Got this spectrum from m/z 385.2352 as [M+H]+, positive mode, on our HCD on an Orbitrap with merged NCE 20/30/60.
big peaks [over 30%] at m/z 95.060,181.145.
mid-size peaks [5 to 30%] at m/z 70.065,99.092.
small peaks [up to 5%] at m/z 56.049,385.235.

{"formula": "C20H28N6O2", "smiles": "CC(C)C(=O)Nc1ccc(NC(=O)N2CCN(Cc3nccn3C)CC2)cc1"}
